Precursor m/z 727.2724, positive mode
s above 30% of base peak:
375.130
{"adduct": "[2M+Na]+", "neutral_mass": "352.1399", "formula": "C18H19F3N2O2", "instrument": "Bruker timsTOF Pro 2", "collision_energy": "20 eV", "ccs": "246.6"}
